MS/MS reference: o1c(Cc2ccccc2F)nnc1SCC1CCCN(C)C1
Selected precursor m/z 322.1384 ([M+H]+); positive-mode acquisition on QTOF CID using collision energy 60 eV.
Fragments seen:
Peak m/z & RelativeIntensity \\
112.113 & 100 \\
144.084 & 84 \\
97.089 & 53 \\
110.097 & 52 \\
96.081 & 32 \\
84.081 & 29 \\
82.066 & 26 \\
98.097 & 25 \\
Ion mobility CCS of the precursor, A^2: 177.1
